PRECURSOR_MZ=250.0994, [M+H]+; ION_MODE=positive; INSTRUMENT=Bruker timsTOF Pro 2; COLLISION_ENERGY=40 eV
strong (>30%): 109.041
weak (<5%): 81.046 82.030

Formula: C12H12FN3O2
Precursor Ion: C12H13FN3O2+
Smiles: COc1cc(F)ccc1NC(=O)c1cnn(C)c1
